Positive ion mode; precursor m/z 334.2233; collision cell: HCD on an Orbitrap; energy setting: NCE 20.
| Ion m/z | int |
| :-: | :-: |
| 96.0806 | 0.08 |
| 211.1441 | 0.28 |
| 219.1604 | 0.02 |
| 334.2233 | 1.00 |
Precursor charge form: [M+H]+. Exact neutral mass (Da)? 333.2165. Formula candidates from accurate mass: C12H28ClN9 (+1.2 ppm), C17H27N5O2 (-1.4 ppm), C16H31NO6 (+2.7 ppm); 6 CHNOPSFCl formulas within 5 ppm. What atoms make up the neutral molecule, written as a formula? C17H27N5O2. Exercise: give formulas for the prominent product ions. 211.1441 C11H19N2O2+, 96.0806 C6H10N+. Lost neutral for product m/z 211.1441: C6H9N3. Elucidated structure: Cc1cc(N(C)C2CCN(CC(=O)N3CCOCC3)CC2)ncn1. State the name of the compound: 2-{4-[methyl(6-methylpyrimidin-4-yl)amino]piperidin-1-yl}-1-(morpholin-4-yl)ethan-1-one.
